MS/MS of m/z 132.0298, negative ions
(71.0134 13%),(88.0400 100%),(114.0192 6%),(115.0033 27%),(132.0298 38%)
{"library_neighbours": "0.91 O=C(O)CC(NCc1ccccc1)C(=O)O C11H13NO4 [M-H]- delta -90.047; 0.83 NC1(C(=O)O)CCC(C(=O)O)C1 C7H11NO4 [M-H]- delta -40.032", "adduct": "[M-H]-", "formula": "C4H7NO4", "class": "Organic acids and derivatives > Carboxylic acids and derivatives > Amino acids, peptides, and analogues", "smiles": "NC(CC(=O)O)C(=O)O", "reported_from": "Caenorhabditis elegans, Homo sapiens, Escherichia coli, Chondria armata, among others", "instrument": "Orbitrap ID-X", "collision_energy": "NCE 20"}
